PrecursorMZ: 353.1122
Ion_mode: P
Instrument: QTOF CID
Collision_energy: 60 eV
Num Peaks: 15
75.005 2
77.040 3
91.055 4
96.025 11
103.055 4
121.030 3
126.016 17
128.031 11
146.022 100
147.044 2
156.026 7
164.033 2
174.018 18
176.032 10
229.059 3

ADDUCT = [M+H]+
PRECURSOR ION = C17H16F3N2O3+
FRAGMENTS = 229.059 C10H8F3N2O+; 176.032 C7H5F3NO+; 146.022 C6H3F3N+
FORMULA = C17H15F3N2O3
RDBE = 10
SMILES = CN(CC1COc2ccccc2O1)C(=O)c1ccc(C(F)(F)F)nc1
